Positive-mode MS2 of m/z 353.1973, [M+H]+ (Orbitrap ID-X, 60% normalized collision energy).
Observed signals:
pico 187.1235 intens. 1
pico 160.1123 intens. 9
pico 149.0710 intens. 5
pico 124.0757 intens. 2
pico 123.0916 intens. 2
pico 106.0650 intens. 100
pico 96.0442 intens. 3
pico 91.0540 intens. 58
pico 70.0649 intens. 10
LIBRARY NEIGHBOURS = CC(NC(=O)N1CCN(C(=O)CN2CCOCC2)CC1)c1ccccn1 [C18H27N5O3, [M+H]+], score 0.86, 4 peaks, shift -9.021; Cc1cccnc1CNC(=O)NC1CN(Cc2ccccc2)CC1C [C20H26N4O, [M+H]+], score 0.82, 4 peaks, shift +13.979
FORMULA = C20H24N4O2
FRAGMENTS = 160.1123 C11H14N+; 149.0710 C8H9N2O+; 106.0650 C7H8N+; 91.0540 C7H7+; 70.0649 C4H8N+
DIAGNOSTIC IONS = 91.0540 = benzyl/tropylium
GROUPS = lactam; urea; benzene ring; pyridine
SMILES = CC(NC(=O)NC1CCCN(Cc2ccccc2)C1=O)c1ccccn1
